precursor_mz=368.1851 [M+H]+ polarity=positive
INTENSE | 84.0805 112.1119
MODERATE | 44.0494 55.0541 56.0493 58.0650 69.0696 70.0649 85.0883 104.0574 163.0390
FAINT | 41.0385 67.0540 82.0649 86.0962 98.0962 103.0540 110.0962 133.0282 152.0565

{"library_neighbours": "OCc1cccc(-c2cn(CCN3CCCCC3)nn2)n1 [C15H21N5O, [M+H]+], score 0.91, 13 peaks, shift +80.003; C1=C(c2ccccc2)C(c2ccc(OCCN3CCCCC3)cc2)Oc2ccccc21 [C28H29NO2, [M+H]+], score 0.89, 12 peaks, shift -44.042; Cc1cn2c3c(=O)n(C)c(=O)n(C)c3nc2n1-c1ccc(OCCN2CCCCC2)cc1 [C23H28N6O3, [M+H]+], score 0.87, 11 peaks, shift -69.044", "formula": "C22H25NO4", "fragments": "112.1119 C7H14N+, 85.0883 C5H11N+, 84.0805 C5H10N+", "diagnostic_ions": "84.0805 = tetrahydropyridinium (piperidine type)", "smiles": "C(=O)(c1ccc(OCCN2CCCCC2)cc1)c1ccccc1C(=O)OC", "name": "Pitofenone", "instrument": "Orbitrap ID-X", "collision_energy": "NCE 60%"}
